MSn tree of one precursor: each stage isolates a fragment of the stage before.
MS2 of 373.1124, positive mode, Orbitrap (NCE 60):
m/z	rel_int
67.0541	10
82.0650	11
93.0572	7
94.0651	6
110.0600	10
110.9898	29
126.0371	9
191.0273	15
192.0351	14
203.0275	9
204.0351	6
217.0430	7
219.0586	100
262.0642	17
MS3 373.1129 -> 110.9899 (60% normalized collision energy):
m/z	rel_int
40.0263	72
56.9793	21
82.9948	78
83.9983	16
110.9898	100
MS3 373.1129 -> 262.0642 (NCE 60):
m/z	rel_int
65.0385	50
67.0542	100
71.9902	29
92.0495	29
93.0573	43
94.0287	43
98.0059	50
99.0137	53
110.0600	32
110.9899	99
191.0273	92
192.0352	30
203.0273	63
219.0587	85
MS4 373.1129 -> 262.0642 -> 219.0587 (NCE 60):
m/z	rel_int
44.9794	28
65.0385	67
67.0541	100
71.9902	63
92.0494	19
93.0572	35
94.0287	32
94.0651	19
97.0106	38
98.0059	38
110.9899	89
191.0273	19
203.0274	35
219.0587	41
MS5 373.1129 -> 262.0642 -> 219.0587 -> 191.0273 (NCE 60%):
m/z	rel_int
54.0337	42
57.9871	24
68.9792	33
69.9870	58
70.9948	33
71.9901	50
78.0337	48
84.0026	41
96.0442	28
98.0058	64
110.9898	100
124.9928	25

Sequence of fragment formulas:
C18H18FN4O2S+ -(C6H6FN)-> C12H12N3O2S+ -(CHNO)-> C11H11N2OS+ -(C2H4)-> C9H7N2OS+
ADDUCT: [M+H]+
FORMULA: C18H17FN4O2S
SMILES: O=C(Nc1ccc(F)cc1)N1CCC(c2nnc(-c3ccco3)s2)CC1
